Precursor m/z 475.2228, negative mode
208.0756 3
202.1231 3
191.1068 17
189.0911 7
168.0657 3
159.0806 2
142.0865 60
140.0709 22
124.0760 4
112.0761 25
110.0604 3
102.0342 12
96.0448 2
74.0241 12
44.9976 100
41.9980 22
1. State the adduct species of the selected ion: [M+HCOO]-
2. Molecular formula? C27H30N2O3
3. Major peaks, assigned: 191.1068 C12H15O2-, 142.0865 C7H12NO2-, 140.0709 C7H10NO2-, 112.0761 C6H10NO-, 41.9980 CNO-
4. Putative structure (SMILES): O=C(NCC(O)(c1ccccc1)C1CCOCC1)NC(c1ccccc1)c1ccccc1
5. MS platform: Orbitrap ID-X
6. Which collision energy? NCE 60
